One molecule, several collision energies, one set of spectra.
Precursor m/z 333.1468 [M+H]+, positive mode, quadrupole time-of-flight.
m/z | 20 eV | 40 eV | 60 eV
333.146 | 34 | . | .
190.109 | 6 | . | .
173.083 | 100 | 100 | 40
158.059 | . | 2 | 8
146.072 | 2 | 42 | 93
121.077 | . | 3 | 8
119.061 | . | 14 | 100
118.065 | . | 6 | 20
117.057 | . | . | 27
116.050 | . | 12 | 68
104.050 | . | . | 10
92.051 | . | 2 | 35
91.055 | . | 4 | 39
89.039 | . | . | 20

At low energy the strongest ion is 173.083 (C9H9N4+), but at high energy 119.061 (C7H7N2+) outgrows it.
What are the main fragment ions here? 173.083 C9H9N4+; 119.061 C7H7N2+; 118.065 C8H8N+; 117.057 C8H7N+; 116.050 C8H6N+; 104.050 C7H6N+; 92.051 C6H6N+; 91.055 C7H7+. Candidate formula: C18H16N6O. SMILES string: Cc1ccc(CNC(=O)Cc2ccc(C#N)cc2)c(-n2cncn2)n1.
